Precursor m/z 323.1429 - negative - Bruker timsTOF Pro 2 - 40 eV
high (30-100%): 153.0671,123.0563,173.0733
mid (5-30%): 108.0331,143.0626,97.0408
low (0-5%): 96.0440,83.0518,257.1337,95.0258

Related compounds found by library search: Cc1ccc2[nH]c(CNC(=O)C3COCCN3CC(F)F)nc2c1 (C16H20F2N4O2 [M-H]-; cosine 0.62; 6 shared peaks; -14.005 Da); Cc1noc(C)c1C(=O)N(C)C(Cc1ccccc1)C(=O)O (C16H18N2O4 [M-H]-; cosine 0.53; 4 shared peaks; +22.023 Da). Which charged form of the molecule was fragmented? [M+HCOO]-. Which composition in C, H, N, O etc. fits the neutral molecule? C12H20F2N2O3. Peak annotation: 173.0733 C7H10FN2O2-, 153.0671 C7H9N2O2-, 143.0626 C6H8FN2O-, 123.0563 C6H7N2O-, 108.0331 C5H4N2O-. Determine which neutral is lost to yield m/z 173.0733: C6H11FO3. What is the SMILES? CC1(O)CC(NC(=O)C2COCCN2CC(F)F)C1.
